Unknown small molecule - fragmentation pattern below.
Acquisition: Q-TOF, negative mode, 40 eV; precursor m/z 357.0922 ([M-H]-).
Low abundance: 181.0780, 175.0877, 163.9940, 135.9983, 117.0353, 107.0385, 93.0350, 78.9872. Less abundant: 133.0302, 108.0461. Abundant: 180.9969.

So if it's [M-H]-, the molecule itself is 357.0922 + 1.0073 = 358.0995 Da.
116 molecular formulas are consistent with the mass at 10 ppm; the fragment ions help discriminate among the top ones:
C17H16FN4O2P 0.0 ppm, 100%
C11H18N8O2S2 +0.2 ppm, 100%
C15H19FN2O5S -1.1 ppm, 100%
C18H18N2O4S +2.1 ppm, 100%
The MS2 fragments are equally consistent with C18H18N2O4S and with C11H18N8O2S2; C18H18N2O4S is the formula (+2.1 ppm, RDBE 11).
Sub-formulas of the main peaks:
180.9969 C8H5O3S-, loss of C10H12N2O
133.0302 C8H5O2-, loss of C10H12N2O2S
108.0461 C6H6NO-, loss of C12H11NO3S
107.0385 C6H5NO-, loss of C12H12NO3S
Substructure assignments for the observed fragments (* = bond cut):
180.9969 *C(=O)c1ccccc1S(C)(=O)=O
108.0461 *Nc1cccc(O*)c1
107.0385 *Nc1cccc(O*)c1
Result: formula C18H18N2O4S, SMILES CS(=O)(=O)c1ccccc1C(=O)Nc1cccc(OCCCC#N)c1
